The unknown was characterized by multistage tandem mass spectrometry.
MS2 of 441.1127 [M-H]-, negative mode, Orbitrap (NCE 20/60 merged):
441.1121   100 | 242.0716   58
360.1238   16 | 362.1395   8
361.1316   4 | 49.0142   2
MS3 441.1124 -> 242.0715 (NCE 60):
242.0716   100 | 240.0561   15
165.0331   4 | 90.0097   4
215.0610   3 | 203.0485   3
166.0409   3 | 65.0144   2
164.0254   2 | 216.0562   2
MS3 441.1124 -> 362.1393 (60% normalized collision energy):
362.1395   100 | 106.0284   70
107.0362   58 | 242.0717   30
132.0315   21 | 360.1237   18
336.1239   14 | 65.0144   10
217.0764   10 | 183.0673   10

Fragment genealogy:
C23H17N6O2S- -(HNO2S)-> C23H16N5-
Write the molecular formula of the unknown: C23H18N6O2S
To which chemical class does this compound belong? Organoheterocyclic compounds > Diazines > Pyrimidines and pyrimidine derivatives
Suggested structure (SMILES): NS(=O)(=O)c1ccc(Nc2nc(-c3cccc(-c4ccccc4)c3)c3[nH]cnc3n2)cc1
Give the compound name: CDK2 inhibitor 73
